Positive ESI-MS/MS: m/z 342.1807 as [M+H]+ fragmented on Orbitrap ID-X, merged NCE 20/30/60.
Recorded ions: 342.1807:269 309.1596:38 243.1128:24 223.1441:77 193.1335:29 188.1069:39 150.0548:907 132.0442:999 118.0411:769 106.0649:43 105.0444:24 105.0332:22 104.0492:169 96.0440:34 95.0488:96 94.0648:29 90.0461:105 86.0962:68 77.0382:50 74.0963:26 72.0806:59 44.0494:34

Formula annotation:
C19H23N3O3
Identify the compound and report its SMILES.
c1(C(=O)NO)ccc(CN(CCCC)C(=O)Nc2ccccc2)cc1
Give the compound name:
Nexturastat A
